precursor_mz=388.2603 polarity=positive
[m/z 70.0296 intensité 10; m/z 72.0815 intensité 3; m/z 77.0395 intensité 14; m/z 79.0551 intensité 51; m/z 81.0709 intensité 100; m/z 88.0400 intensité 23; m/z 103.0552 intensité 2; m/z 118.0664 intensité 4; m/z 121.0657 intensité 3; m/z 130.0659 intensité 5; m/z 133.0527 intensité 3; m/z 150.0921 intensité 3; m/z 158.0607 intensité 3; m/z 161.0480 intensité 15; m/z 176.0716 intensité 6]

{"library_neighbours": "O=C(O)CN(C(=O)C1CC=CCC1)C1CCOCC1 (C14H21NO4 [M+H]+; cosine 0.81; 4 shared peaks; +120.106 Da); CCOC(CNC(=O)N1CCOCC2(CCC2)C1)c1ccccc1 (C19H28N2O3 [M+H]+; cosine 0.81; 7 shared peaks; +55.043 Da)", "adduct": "[M+H]+", "neutral_mass": "387.2522", "candidate_formulas": "C19H34FN3O4 (-0.8 ppm), C13H35FN7O3P (+1.9 ppm), C22H33N3O3 (+2.1 ppm), C19H35ClFN5 (-9.0 ppm); 30 CHNOPSFCl formulas within 10 ppm", "formula": "C22H33N3O3", "rdbe": "8", "smiles": "COc1ccccc1C(CNC(=O)N1CCOCC1C1CCC1)N1CCCC1", "instrument": "Bruker timsTOF Pro 2", "collision_energy": "60 eV", "ccs": "197.4"}
